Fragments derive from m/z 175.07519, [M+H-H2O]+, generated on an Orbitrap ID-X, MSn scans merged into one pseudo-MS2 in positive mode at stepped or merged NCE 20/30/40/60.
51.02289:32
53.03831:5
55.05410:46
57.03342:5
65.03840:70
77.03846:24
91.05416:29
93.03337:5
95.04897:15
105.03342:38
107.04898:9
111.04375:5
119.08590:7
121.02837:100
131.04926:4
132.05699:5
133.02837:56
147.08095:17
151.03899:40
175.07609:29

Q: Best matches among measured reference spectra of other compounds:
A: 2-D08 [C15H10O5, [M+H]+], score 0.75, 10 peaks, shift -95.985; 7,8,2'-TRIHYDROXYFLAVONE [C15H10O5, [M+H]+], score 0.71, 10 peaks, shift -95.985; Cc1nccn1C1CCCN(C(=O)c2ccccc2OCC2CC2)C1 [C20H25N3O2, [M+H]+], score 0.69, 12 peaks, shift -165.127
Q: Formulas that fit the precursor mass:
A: C9H14F2S (+0.3 ppm), C11H12O3 (-0.9 ppm), C6H13ClN4O (+3.6 ppm), C5H13N4O2P (+4.5 ppm)
Q: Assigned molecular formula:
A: C11H12O3
Q: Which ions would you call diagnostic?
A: 105.03342 = benzoyl; 77.03846 = phenyl
Q: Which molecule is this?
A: 2-cyclobutoxybenzoic acid
Q: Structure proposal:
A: O(c1ccccc1C(=O)O)C1CCC1
